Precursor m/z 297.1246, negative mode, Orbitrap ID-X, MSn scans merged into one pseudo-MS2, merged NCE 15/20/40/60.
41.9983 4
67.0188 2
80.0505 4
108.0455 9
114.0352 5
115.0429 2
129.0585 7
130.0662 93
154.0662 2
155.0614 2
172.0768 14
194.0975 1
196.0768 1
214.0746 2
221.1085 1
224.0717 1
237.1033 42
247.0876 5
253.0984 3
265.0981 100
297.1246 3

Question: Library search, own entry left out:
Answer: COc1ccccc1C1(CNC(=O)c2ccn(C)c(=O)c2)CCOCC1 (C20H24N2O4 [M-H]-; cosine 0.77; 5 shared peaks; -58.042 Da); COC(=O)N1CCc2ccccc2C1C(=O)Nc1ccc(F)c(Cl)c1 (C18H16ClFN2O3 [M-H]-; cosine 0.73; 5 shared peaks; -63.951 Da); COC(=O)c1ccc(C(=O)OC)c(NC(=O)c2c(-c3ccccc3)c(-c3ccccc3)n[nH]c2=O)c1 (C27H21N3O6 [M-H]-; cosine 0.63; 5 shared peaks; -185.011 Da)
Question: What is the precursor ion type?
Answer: [M-H]-
Question: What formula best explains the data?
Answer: C17H18N2O3
Question: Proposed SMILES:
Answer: COCC(NC(=O)c1cc2cccc(C)c2[nH]1)c1ccco1
